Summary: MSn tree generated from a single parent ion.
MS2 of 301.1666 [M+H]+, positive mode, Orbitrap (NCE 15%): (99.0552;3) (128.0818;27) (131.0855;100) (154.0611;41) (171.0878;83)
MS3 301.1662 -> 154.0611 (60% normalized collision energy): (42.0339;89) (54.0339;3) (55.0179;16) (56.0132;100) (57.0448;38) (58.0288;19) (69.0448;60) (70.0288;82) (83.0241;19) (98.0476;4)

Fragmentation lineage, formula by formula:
C16H21N4O2+ -(C10H13N)-> C6H8N3O2+
Write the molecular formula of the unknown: C16H20N4O2
SMILES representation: Cc1noc(CCNC(=O)NC2CCCc3ccccc32)n1
